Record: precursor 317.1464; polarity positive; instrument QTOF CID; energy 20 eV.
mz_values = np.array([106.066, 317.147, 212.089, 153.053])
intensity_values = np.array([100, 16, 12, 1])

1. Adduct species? [M+H]+
2. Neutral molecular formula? C18H18F2N2O
3. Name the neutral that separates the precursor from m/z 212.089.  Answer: C7H7N
4. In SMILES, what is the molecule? O=C(NCCc1ccncc1)C1(c2c(F)cccc2F)CCC1
